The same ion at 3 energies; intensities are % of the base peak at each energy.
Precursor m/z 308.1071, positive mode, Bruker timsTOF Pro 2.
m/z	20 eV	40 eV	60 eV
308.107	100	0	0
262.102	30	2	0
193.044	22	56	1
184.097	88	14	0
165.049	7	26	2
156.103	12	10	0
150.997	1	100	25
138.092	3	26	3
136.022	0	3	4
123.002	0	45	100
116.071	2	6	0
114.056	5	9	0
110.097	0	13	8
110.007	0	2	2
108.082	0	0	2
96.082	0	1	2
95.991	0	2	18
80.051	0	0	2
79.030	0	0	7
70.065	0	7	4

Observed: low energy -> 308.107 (C14H18N3O3S+) base peak; high energy -> 123.002 (C5H3N2S+) base peak.
adduct: [M+H]+
formula: C14H17N3O3S
smiles: O=C(O)C1CCCN1CCCc1nc(-c2cccs2)no1
